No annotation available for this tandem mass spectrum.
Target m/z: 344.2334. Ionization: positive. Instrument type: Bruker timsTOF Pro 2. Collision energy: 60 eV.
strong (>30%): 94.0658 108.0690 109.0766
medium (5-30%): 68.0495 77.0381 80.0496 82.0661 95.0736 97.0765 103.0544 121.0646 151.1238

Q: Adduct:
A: [M+H]+
Q: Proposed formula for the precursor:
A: C20H30N3O2+
Q: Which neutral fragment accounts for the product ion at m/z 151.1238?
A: C11H15NO2
Q: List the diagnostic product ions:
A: 77.0381 = phenyl
Q: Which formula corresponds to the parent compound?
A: C20H29N3O2
Q: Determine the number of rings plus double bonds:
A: 8
Q: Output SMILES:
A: CCCn1nc(C)c(CNC2CCOc3ccc(OCC)cc32)c1C
